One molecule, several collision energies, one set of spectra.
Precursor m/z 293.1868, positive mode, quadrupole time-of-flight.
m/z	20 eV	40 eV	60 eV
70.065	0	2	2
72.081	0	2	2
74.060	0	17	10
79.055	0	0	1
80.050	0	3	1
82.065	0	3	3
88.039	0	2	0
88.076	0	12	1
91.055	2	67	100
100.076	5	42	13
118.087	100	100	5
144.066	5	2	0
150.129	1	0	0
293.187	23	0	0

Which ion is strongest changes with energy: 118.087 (C5H12NO2+) at the low end, 91.055 (C7H7+) at the high end.
Question: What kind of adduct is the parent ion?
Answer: [M+H]+
Question: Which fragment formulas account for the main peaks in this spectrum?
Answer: 118.087 C5H12NO2+, 100.076 C5H10NO+, 91.055 C7H7+, 88.076 C4H10NO+, 74.060 C3H8NO+
Question: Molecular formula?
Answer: C16H24N2O3
Question: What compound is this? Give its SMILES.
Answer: CCC(CNC(=O)N1CCOC(CO)C1)c1ccccc1
